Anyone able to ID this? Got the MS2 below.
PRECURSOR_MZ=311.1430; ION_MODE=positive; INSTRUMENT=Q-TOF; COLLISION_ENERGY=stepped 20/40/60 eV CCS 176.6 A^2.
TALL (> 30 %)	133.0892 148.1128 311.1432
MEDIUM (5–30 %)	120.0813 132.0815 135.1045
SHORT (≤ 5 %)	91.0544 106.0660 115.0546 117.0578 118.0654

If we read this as [M+H]+, the neutral should be 311.1430 - 1.0073 = 310.1357 Da.
Formula: C15H22N2O3S, +2.0 ppm, RDBE 6 (one of 37 candidates at 10 ppm).
What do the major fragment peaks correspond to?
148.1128 C10H14N+, loss of C5H9NO3S
135.1045 C9H13N+, loss of C6H10NO3S
133.0892 C9H11N+, loss of C6H12NO3S
132.0815 C9H10N+, loss of C6H13NO3S
120.0813 C8H10N+, loss of C7H13NO3S
Substructure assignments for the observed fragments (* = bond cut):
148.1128 *CNc1c(C)cccc1CC
135.1045 *Nc1c(C)cccc1CC
133.0892 *Nc1c(C)cccc1CC
132.0815 *Nc1c(C)cccc1CC
Taken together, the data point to CCc1cccc(C)c1NCC(=O)NC1CCS(=O)(=O)C1 (C15H22N2O3S).
